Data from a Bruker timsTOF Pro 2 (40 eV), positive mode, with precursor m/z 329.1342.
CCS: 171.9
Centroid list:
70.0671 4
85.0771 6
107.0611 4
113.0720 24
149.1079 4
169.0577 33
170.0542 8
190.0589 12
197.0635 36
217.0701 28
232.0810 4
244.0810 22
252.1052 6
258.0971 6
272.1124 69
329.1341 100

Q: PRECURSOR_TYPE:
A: [M+H]+
Q: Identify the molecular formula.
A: C13H15F3N6O
Q: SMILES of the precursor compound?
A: O=C1CN(c2nn3c(C(F)(F)F)nnc3c(C)c2C)CC(C)N1
